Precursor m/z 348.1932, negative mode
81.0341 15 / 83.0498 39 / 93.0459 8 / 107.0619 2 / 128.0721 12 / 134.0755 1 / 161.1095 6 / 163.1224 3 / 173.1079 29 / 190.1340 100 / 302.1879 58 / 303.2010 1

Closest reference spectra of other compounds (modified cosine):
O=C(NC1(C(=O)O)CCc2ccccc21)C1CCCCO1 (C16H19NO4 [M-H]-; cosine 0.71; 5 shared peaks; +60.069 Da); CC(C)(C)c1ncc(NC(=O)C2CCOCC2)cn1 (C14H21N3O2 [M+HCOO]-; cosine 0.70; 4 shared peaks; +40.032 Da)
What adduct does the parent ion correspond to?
[M+HCOO]-
Candidate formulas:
C17H25N3O2 (+1.1 ppm), C10H25N9S (-1.2 ppm), C16H30ClNO2 (-5.0 ppm), C12H25F4N3O (+5.3 ppm); 10 CHNOPSFCl formulas within 10 ppm
Which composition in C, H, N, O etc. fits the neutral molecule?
C17H25N3O2
Which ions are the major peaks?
302.1879 C17H24N3O2-, 190.1340 C11H16N3-, 173.1079 C11H13N2-, 83.0498 C5H7O-, 81.0341 C5H5O-
Contained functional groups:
amide; alcohol; pyridine; piperidine
Best-matching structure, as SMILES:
O=C(NCC1CCN(c2ccncc2)CC1)C1(O)CCCC1
Instrument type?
Bruker timsTOF Pro 2
CE:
40 eV
CCS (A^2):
190.8
